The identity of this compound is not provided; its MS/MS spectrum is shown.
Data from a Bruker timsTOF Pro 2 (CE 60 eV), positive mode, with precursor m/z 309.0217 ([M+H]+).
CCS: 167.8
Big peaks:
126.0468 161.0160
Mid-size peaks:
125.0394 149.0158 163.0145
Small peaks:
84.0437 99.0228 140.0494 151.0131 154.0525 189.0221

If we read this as [M+H]+, the neutral should be 309.0217 - 1.0073 = 308.0144 Da.
For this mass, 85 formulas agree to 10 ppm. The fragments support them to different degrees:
C10H8N6O2S2 -1.9 ppm, 100%
C12H9ClN4O2S +3.1 ppm, 100%
C10H5F5N4S -3.5 ppm, 100%
C10H8N6O2S2 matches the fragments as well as C12H9ClN4O2S; still, the formula is C12H9ClN4O2S (+3.1 ppm, RDBE 10).
Proposed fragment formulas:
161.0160 C10H6Cl+, loss of C2H4N4O2S
126.0468 C10H6+, loss of C2H4ClN4O2S
125.0394 C10H5+, loss of C2H5ClN4O2S
Bond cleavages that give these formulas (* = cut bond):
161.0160 *c1ccc(Cl)c2ccccc12
126.0468 *c1ccc(*)c2ccccc12
125.0394 *c1ccc(*)c2ccccc12
Verdict: O=S(=O)(Nc1nnc[nH]1)c1ccc(Cl)c2ccccc12 (formula C12H9ClN4O2S).
